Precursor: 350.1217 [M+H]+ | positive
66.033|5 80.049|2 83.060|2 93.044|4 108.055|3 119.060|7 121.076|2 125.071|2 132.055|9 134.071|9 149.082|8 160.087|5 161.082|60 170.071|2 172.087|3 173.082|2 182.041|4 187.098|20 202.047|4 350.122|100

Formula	C16H14F3N5O
Fragments	187.098 C10H11N4+, 161.082 C8H9N4+, 160.087 C9H10N3+, 149.082 C7H9N4+, 134.071 C7H8N3+, 132.055 C7H6N3+, 119.060 C7H7N2+, 66.033 C4H4N+
Groups	pyridine, pyrazole, pyrimidine, trifluoromethyl
Smiles	Cc1cc(N2CC(Oc3ccnc(C(F)(F)F)c3)C2)n2nccc2n1
Instrument	Orbitrap ID-X
Collision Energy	merged NCE 20/45/60
